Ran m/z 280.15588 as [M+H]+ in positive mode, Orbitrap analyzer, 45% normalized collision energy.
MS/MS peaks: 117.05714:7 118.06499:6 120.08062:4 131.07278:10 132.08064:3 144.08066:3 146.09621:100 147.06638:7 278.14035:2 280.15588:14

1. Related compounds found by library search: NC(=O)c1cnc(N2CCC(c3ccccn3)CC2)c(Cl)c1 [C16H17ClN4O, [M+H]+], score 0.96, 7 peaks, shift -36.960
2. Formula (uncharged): C16H17N5
3. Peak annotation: 147.06638 C7H7N4+; 146.09621 C10H12N+; 131.07278 C9H9N+; 118.06499 C8H8N+; 117.05714 C8H7N+
4. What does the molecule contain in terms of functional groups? pyridine; piperidine; pyrimidine
5. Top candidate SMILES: c1ccc(C2CCN(c3ncnc4[nH]ccc34)CC2)nc1
